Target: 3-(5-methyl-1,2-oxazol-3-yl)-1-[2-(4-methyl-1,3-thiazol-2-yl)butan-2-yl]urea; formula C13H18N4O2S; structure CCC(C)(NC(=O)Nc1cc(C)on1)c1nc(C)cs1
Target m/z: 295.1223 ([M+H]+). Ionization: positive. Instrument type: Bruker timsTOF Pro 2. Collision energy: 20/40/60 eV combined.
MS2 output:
+++ >30% at m/z 154.0690.
++ 5-30% at m/z 112.0220 113.0296 125.0351 139.0454.
+ <5% at m/z 138.0375.
Ion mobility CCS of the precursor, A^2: 167.4
